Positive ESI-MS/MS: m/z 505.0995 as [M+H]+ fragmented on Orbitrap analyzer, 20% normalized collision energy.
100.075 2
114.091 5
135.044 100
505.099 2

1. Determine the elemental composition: C23H25IN2O3
2. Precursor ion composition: C23H26IN2O3+
3. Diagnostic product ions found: 135.044 = methylenedioxybenzyl or methoxybenzoyl
4. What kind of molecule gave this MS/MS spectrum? Organoheterocyclic compounds > Indoles and derivatives > Benzoylindoles
5. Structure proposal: COc1ccc(C(=O)c2c(C)n(CCN3CCOCC3)c3cc(I)ccc23)cc1
